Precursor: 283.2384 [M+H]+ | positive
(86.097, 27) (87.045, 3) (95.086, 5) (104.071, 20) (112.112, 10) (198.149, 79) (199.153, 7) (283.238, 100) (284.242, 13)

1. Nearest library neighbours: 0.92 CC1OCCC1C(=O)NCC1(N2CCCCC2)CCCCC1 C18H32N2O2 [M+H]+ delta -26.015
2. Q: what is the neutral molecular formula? C16H30N2O2
3. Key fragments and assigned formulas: 198.149 C11H20NO2+; 112.112 C7H14N+; 104.071 C4H10NO2+; 95.086 C7H11+; 86.097 C5H12N+
4. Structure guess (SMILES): COCCC(=O)NCC1(N2CCCCC2)CCCCC1
5. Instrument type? Bruker timsTOF Pro 2
6. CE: 20 eV
7. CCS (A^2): 165.4
